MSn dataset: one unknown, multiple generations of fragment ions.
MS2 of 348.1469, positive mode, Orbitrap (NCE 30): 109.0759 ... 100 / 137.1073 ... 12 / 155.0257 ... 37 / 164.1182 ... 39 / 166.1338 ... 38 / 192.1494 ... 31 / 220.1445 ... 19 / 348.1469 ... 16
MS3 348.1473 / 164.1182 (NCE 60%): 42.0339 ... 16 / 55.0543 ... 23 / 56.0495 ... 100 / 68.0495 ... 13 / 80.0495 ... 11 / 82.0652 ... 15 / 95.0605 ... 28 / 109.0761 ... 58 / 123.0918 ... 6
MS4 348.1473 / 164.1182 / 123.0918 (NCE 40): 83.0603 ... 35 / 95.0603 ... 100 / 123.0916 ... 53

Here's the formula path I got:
C18H23ClN3O2+, minus C9H9ClO2 gives C9H14N3+, minus C2H3N gives C7H11N2+
Adduct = [M+H]+
Formula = C18H22ClN3O2
Smiles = CC(Oc1ccccc1Cl)C(=O)N1CCC(c2ccnn2C)CC1
